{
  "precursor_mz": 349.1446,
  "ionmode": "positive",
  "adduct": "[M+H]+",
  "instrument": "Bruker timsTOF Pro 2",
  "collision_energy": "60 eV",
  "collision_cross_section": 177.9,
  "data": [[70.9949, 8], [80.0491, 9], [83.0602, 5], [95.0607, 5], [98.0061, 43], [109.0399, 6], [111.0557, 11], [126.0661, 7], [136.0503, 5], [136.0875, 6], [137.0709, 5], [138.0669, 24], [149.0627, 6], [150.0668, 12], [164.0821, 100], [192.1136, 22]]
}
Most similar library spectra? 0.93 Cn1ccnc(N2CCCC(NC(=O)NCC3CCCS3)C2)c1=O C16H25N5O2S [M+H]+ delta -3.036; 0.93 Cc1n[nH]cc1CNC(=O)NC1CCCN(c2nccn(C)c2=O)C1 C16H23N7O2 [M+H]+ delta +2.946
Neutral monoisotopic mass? 348.1368
Anyone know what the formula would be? C15H20N6O2S
Q: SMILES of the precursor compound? Cn1ccnc(N2CCCC(NC(=O)NCc3cscn3)C2)c1=O
Name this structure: 1-[1-(4-methyl-3-oxo-3,4-dihydropyrazin-2-yl)piperidin-3-yl]-3-[(1,3-thiazol-4-yl)methyl]urea
